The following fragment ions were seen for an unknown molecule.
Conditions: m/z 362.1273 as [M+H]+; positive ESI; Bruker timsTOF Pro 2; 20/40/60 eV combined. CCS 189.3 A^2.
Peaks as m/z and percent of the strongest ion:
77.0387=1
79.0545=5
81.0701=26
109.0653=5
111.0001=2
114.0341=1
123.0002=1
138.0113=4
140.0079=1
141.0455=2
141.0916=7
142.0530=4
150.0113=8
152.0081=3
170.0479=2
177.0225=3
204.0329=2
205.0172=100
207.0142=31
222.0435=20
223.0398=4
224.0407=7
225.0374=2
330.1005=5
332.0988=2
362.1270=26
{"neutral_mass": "361.1193", "precursor_ion": "C18H21ClN3O3+", "fragments": "222.0435 C10H9ClN3O+; 205.0172 C10H6ClN2O+; 141.0916 C8H13O2+; 109.0653 C7H9O+; 81.0701 C6H9+", "formula": "C18H20ClN3O3", "rdbe": "10", "groups": "ester, amide, methoxy, benzene ring, imidazole, aryl chloride", "smiles": "c1ccc(-n2cnc(C(=O)NC3CCC(C(=O)OC)CC3)c2)cc1Cl"}
